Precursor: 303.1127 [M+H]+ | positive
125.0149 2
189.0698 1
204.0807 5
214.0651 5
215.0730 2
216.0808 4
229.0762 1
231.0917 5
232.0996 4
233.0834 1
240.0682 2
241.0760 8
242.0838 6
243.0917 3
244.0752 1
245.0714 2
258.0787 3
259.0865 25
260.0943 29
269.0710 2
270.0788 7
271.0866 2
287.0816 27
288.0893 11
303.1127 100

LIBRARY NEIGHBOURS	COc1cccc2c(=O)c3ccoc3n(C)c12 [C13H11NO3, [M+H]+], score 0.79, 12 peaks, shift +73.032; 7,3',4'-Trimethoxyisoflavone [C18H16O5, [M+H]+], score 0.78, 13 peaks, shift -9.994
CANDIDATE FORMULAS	C19H14N2O2 (-0.3 ppm), C14H17F3N2S (-3.4 ppm), C7H17F2N6O3P (-4.5 ppm); 26 CHNOPSFCl formulas within 5 ppm
FORMULA	C19H14N2O2
FRAGMENTS	288.0893 C18H12N2O2+, 287.0816 C18H11N2O2+, 270.0788 C18H10N2O+, 260.0943 C17H12N2O+, 259.0865 C17H11N2O+, 242.0838 C17H10N2+, 241.0760 C17H9N2+, 204.0807 C15H10N+
GROUPS	methoxy; nitrile; benzene ring; pyridine; furan
SMILES	COc1nc2c(c(-c3ccco3)c1C#N)CCc1ccccc1-2
NAME	4-(2-furyl)-2-methoxy-5,6-dihydrobenzo[h]quinoline-3-carbonitrile
INSTRUMENT	Orbitrap ID-X, MSn scans merged into one pseudo-MS2
COLLISION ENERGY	stepped or merged NCE 20/40/45/60
